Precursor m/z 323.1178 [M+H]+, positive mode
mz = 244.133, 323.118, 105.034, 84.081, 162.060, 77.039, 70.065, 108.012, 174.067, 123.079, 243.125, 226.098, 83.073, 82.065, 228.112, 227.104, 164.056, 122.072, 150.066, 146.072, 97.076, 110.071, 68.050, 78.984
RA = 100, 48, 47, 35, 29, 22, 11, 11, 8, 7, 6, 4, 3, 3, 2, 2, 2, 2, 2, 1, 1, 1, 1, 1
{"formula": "C14H18N4O3S", "fragments": "244.133 C13H16N4O+, 243.125 C13H15N4O+, 174.067 C9H8N3O+, 162.060 C6H12NO2S+, 108.012 C2H6NO2S+, 84.081 C5H10N+, 77.039 C6H5+, 70.065 C4H8N+", "diagnostic_ions": "77.039 = phenyl, 70.065 = pyrrolinium (proline/pyrrolidine immonium)", "smiles": "C1(CNc2noc(-c3ccccc3)n2)CCCN1S(C)(=O)=O", "instrument": "Bruker timsTOF Pro 2", "collision_energy": "stepped 20/40/60 eV", "ccs": "169.2"}
